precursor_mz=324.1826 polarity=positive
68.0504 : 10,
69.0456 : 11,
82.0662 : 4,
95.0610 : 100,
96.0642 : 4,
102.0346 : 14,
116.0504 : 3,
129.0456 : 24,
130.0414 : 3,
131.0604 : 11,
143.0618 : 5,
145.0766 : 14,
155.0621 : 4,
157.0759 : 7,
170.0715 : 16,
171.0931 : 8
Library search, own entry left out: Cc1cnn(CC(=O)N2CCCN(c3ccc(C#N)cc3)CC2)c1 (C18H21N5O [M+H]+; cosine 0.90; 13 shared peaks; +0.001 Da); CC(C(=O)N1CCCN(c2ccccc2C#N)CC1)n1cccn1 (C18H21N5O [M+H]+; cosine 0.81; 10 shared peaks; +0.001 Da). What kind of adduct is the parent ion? [M+H]+. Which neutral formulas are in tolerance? C10H23ClFN9 (+1.3 ppm), C18H21N5O (+2.2 ppm), C15H27F2NO2S (+7.0 ppm), C15H25N5OS (-8.2 ppm); 22 CHNOPSFCl formulas within 10 ppm. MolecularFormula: C18H21N5O. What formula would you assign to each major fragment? 170.0715 C10H8N3+; 145.0766 C9H9N2+; 131.0604 C8H7N2+; 129.0456 C8H5N2+; 102.0346 C7H4N+; 95.0610 C5H7N2+; 69.0456 C3H5N2+; 68.0504 C4H6N+. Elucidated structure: CC(C(=O)N1CCCN(c2ccc(C#N)cc2)CC1)n1cccn1. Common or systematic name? 4-{4-[2-(1H-pyrazol-1-yl)propanoyl]-1,4-diazepan-1-yl}benzonitrile. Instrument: Bruker timsTOF Pro 2. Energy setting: 60 eV. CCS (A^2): 168.4.
